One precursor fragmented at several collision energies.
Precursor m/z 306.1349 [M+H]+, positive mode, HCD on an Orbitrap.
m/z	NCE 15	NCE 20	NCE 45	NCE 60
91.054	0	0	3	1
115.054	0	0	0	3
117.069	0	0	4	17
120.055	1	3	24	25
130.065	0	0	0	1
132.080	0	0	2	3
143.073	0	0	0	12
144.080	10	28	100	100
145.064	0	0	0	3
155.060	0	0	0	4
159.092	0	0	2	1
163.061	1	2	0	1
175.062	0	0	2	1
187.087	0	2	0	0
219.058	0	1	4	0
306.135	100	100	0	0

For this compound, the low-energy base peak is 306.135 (C17H16N5O+) and the high-energy base peak is 144.080 (C10H10N+).
1. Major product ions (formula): 144.080 C10H10N+; 143.073 C10H9N+; 120.055 C6H6N3+
2. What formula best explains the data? C17H15N5O
3. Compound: N-[2-(1H-indol-3-yl)ethyl]imidazo[1,2-b]pyridazine-6-carboxamide
4. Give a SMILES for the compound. O=C(NCCc1c[nH]c2ccccc12)c1ccc2nccn2n1
